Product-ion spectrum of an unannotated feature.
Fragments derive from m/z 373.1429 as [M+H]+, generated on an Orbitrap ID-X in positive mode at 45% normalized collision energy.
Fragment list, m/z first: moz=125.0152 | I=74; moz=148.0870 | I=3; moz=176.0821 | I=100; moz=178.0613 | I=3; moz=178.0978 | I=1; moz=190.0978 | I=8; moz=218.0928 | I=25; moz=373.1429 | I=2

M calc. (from [M+H]+): 373.1429 - 1.0073 = 372.1356 Da
Accurate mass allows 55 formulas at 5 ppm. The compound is C19H21ClN4O2 (+0.9 ppm, 11 rings plus double bonds).
Consistent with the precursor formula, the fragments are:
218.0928 C11H12N3O2+, loss of C8H10ClN
190.0978 C10H12N3O+, loss of C9H10ClNO
176.0821 C9H10N3O+, loss of C10H12ClNO
148.0870 C8H10N3+, loss of C11H12ClNO2
125.0152 C7H6Cl+, loss of C12H16N4O2; chlorobenzyl
Conclusion: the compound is Cc1nc2cc(=O)[nH]n2c(C)c1CCC(=O)N(C)Cc1ccc(Cl)cc1, formula C19H21ClN4O2.
